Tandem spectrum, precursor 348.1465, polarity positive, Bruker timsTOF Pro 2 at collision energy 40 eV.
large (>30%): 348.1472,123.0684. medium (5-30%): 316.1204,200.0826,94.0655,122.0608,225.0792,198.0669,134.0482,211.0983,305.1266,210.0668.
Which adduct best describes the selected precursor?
[M+H]+
Enter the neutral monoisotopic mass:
347.1382
Label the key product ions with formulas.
316.1204 C18H14N5O+, 225.0792 C12H9N4O+, 211.0983 C12H11N4+, 210.0668 C12H8N3O+, 123.0684 C5H7N4+, 122.0608 C7H8NO+, 94.0655 C6H8N+
Which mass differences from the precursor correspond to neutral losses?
CH4O (methanol) to 316.1204
Which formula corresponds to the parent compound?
C19H17N5O2
What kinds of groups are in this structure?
methoxy; benzene ring; pyridine; pyrazole; pyrimidine
Structure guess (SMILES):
COc1cc(Cn2cnc3c(cnn3-c3ccccc3C)c2=O)ccn1
